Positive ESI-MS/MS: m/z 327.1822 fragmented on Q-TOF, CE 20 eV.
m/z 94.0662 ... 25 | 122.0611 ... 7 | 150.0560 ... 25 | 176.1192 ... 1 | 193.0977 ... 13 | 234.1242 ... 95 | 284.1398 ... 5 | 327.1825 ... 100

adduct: [M+H]+
formula: C18H22N4O2
precursor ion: C18H23N4O2+
smiles: CCOc1cccnc1C(=O)N1CCN(Cc2cccnc2)CC1
name: 1-(3-ethoxypyridine-2-carbonyl)-4-[(pyridin-3-yl)methyl]piperazine
